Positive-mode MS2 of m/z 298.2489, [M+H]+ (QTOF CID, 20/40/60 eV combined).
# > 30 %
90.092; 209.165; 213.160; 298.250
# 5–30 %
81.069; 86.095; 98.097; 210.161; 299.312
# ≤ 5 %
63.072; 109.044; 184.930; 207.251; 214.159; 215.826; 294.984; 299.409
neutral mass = 297.2416
precursor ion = C16H32N3O2+
fragments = 213.160 C11H21N2O2+, 209.165 C12H21N2O+, 98.097 C6H12N+, 90.092 C4H12NO+, 81.069 C6H9+
neutral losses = C5H11N (piperidine) to 213.160
formula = C16H31N3O2
rdbe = 3
groups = alcohol, tertiary amine, urea, piperidine
smiles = C(CC)(CO)NC(=O)NC1CCC(N2CCCCC2)CC1
